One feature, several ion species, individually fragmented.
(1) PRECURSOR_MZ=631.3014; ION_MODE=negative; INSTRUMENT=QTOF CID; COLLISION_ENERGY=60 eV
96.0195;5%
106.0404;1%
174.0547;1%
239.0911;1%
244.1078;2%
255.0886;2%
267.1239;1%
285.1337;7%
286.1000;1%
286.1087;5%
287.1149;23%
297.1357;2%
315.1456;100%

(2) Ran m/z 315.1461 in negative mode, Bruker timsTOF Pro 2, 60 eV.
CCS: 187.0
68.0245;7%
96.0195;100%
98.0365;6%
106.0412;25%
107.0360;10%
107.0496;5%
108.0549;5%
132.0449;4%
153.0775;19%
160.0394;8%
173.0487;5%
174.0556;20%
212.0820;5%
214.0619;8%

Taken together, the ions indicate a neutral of 316.1543 from 631.3014 as [2M-H]-; 316.1534 from 315.1461 as [M-H]-.
Formula	C16H20N4O3
Fragments	from the [2M-H]- precursor, 315.1456 C16H19N4O3-, 287.1149 C14H15N4O3-, 96.0195 C3H2N3O-
Smiles	CCOc1cc(C(=O)NC2CCOC2c2ncn[nH]2)ccc1C
